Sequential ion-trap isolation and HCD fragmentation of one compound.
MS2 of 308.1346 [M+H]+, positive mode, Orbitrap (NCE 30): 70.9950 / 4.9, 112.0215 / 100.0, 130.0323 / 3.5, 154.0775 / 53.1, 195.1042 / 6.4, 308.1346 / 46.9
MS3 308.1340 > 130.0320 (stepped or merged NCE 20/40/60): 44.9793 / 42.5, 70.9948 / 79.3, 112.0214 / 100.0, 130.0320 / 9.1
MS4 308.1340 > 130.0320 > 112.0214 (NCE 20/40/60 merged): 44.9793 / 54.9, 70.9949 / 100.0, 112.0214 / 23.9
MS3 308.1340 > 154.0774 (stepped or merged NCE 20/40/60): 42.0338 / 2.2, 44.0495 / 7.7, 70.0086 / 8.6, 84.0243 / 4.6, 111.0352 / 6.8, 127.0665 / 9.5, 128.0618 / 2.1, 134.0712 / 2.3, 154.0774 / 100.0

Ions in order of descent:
C14H19FN5S+ -(C7H10N2S)-> C7H9FN3+
formula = C14H18FN5S
smiles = Cc1nc(CN2CCN(c3ncnc(C)c3F)CC2)cs1
